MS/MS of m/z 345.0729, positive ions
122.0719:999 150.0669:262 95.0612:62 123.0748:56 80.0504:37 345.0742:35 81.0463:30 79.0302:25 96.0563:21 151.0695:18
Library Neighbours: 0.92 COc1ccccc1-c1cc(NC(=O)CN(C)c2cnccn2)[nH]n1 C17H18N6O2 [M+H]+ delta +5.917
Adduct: [M+H]+
Neutral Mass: 344.0652
Candidate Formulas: C9H18ClFN6OS2 (0.0 ppm), C14H12ClF3N4O (+1.3 ppm), C8H16F4N2O6S (-2.6 ppm), C13H16N2O7S (-6.4 ppm), C9H18ClF4N2O3P (-6.8 ppm); 119 CHNOPSFCl formulas within 10 ppm
Formula: C14H12ClF3N4O
Rdbe: 9
Groups: amide; benzene ring; pyrimidine; trifluoromethyl; aryl chloride
Smiles: CN(CC(=O)Nc1ccc(Cl)c(C(F)(F)F)c1)c1ncccn1
Name: N-[4-chloro-3-(trifluoromethyl)phenyl]-2-[methyl(pyrimidin-2-yl)amino]acetamide
Instrument: Bruker timsTOF Pro 2
Collision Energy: 20/40/60 eV combined
Ccs: 177.8
